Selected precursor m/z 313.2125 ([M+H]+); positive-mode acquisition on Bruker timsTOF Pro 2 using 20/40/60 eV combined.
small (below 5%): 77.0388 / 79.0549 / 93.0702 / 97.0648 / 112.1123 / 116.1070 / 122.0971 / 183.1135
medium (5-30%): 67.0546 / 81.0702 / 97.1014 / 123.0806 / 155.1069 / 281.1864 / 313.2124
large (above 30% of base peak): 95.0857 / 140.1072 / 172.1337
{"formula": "C16H28N2O4", "name": "methyl 2-{[(4-hydroxycyclohexyl)carbamoyl]amino}cycloheptane-1-carboxylate", "smiles": "COC(=O)C1CCCCCC1NC(=O)NC1CCC(O)CC1"}
